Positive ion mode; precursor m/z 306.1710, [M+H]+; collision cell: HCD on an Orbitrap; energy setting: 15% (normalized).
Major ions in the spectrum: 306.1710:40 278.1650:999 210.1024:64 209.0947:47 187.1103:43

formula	C18H19N5
rdbe	12
smiles	C1CCCN(c2cccc(-n3cc(-c4ccccc4)nn3)n2)C1
